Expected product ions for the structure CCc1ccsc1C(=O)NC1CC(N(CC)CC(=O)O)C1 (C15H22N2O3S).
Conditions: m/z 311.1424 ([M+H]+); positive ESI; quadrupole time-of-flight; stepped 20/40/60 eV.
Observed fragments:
67.0548:2[C5H7+] 77.0390:6[C6H5+] 82.0654:2[C5H8N+] 97.0115:7[C5H5S+] 111.0271:16[C6H7S+] 121.0113:3[C7H5S+] 139.0221:100[C7H7OS+] 141.0184:6 156.1026:9[C8H14NO2+] 208.0796:15[C11H14NOS+] 265.1369:5[C14H21N2OS+] 311.1430:37[C15H23N2O3S+]
